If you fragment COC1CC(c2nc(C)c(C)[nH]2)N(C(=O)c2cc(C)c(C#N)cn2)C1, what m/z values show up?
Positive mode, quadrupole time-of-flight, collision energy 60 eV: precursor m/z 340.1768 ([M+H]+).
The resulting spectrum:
147.092 100 C9H11N2+
117.045 61 C7H5N2+
132.068 25 C8H8N2+
90.034 17 C6H4N+
131.061 16 C8H7N2+
123.092 13 C7H11N2+
145.076 11 C9H9N2+
146.084 8 C9H10N2+
151.087 8 C8H11N2O+
134.084 7 C8H10N2+
78.034 7 C5H4N+
200.081 6 C11H10N3O+
135.092 5 C8H11N2+
157.064 5
70.065 5 C4H8N+
190.097 5 C10H12N3O+
171.079 3
104.050 3 C7H6N+
119.061 2 C7H7N2+
95.061 2 C5H7N2+
